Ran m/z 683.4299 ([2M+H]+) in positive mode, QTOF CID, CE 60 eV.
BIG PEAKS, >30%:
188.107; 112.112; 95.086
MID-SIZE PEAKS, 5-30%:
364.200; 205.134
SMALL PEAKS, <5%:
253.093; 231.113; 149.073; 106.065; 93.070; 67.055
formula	C20H27N3O2
precursor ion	C40H55N6O4+
smiles	O=C(NCc1cccc(NC(=O)C2CCC2)c1)NCC1CC=CCC1
